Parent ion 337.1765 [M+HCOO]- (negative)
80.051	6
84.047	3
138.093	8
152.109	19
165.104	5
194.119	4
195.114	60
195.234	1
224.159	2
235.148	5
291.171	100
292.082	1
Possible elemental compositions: C16H24N2O3 (-1.4 ppm), C9H21FN8O2 (+3.9 ppm), C14H21FN6 (-9.8 ppm); 14 CHNOPSFCl formulas within 10 ppm. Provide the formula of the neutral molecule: C16H24N2O3. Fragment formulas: 291.171 C16H23N2O3-; 195.114 C10H15N2O2-; 152.109 C9H14NO-; 138.093 C8H12NO-; 80.051 C5H6N-. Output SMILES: O=C(NC1CC2CCC1O2)C1CCCN(C(=O)C2CC2)C1. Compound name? 1-cyclopropanecarbonyl-N-{7-oxabicyclo[2.2.1]heptan-2-yl}piperidine-3-carboxamide. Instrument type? Bruker timsTOF Pro 2. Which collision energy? 40 eV. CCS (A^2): 180.7.
